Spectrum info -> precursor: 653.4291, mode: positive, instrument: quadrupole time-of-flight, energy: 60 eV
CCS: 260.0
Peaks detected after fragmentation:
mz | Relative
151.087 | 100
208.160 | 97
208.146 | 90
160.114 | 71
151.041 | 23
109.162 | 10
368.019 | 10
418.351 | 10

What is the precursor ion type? [2M+H]+
So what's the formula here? C19H26N4O
Propose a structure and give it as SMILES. C(=O)(c1cnn(C(C)C)c1C)N1Cc2ccccc2N(C)CC1C
